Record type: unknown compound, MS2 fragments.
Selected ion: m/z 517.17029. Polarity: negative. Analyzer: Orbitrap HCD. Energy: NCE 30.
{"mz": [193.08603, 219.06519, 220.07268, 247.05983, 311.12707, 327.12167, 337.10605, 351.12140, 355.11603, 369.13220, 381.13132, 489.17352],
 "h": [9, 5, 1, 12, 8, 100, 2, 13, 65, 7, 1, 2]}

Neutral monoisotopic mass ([M-H]-): 517.17029 + 1.0073 = 518.1776 Da
Accurate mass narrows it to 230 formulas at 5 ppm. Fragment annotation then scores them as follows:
C23H22N10O5 +0.2 ppm, 100%
C27H31FO7S +0.2 ppm, 100%
C26H30O11 -2.4 ppm, 100%
Fragment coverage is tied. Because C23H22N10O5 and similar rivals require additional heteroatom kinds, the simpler C26H30O11 is chosen (-2.4 ppm; RDBE 12).
Can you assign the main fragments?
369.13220 C21H21O6-, loss of C5H8O5
355.11603 C20H19O6-, loss of an anhydrohexose (C6H10O5)
351.12140 C21H19O5-, loss of C5H10O6
327.12167 C19H19O5-, loss of C7H10O6
311.12707 C19H19O4-, loss of C7H10O7
247.05983 C13H11O5-, loss of C13H18O6
193.08603 C11H13O3-, loss of C15H16O8
It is Phellamurin, C26H30O11; SMILES string CC(C)=CCc1c(OC2OC(CO)C(O)C(O)C2O)cc(O)c2c1OC(c1ccc(O)cc1)C(O)C2=O.
Anyone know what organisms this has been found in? Phellodendron amurense, Phellodendron chinense, Epimedium pubescens
